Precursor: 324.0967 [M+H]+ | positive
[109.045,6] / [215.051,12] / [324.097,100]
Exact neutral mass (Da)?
323.0892
Formulas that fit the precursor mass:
C18H14FN3S (+0.5 ppm), C9H18Cl2F3N5 (+0.9 ppm), C17H16ClF2NO (+1.8 ppm), C10H18N3O7P (+3.7 ppm), C15H12F3N3O2 (+3.9 ppm); 31 CHNOPSFCl formulas within 5 ppm
Formula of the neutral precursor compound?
C18H14FN3S
Parent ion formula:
C18H15FN3S+
Please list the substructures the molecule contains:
thioether, benzene ring, pyridine, aryl fluoride
Structure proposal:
Cc1cc2nnc(SCc3ccccc3F)n2c2ccccc12
Instrument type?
Orbitrap ID-X
Which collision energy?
NCE 20
